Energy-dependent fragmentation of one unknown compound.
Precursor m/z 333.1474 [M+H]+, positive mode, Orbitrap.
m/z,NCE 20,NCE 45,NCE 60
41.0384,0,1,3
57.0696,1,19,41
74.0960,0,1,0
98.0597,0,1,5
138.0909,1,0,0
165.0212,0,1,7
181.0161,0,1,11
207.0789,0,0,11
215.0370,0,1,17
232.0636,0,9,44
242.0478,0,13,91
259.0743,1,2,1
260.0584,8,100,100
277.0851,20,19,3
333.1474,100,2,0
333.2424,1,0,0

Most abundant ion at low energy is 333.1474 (C17H22ClN4O+); at high energy it is 260.0584 (C13H11ClN3O+).
{"formula": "C17H21ClN4O", "smiles": "CC(C)(C)NC(=O)C1CCN(c2cnc3cc(Cl)ccc3n2)C1", "name": "N-tert-butyl-1-(6-chloroquinoxalin-2-yl)pyrrolidine-3-carboxamide"}
